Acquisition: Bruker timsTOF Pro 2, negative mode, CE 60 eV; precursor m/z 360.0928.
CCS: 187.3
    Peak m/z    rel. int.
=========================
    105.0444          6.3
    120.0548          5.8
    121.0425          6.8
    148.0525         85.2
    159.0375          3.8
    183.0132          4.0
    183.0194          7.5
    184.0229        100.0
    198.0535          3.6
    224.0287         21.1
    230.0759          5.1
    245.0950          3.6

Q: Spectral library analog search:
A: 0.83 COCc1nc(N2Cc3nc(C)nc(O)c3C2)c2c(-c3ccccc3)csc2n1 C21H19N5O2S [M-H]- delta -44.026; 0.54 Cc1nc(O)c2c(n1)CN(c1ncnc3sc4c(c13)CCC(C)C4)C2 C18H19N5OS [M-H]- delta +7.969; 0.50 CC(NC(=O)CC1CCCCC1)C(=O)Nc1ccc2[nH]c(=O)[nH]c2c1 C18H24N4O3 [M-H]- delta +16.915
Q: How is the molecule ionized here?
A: [M-H]-
Q: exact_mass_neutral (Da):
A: 361.0997
Q: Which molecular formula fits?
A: C19H15N5OS
Q: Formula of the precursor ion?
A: C19H14N5OS-
Q: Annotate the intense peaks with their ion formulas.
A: 224.0287 C12H6N3S-, 148.0525 C7H6N3O-
Q: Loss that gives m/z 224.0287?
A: C7H8N2O
Q: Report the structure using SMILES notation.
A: Cc1nc(O)c2c(n1)CN(c1ncnc3scc(-c4ccccc4)c13)C2
